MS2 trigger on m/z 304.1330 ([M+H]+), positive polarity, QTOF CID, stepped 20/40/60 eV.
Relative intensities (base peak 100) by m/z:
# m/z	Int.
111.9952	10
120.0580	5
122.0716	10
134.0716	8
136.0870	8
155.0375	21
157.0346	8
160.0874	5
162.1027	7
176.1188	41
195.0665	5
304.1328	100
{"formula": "C15H18ClN5", "groups": "pyridine; piperidine; aryl chloride", "name": "5-chloro-2-[3-(4-cyclopropyl-4H-1,2,4-triazol-3-yl)piperidin-1-yl]pyridine", "smiles": "Clc1ccc(N2CCCC(c3nncn3C3CC3)C2)nc1"}
